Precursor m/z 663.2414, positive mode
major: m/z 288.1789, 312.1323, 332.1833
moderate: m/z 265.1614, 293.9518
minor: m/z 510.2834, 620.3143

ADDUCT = [2M+H]+
FORMULA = C16H17N3O5
PRECURSOR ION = C32H35N6O10+
INSTRUMENT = Bruker timsTOF Pro 2
COLLISION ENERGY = 40 eV
CCS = 241.9
